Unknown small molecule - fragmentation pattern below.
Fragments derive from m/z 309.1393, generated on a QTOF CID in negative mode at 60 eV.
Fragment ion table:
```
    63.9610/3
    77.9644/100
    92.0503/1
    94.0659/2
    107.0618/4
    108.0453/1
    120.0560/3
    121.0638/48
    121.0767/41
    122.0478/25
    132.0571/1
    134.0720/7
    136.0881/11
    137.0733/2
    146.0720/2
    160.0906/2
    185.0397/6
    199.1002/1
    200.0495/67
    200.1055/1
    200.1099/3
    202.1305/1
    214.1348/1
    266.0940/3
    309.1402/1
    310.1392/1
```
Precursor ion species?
[M-H]-
Which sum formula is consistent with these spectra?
C14H22N4O2S
Structural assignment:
Cn1nc(C2CC2)cc1S(=O)(=O)NC12CCCC1CNC2
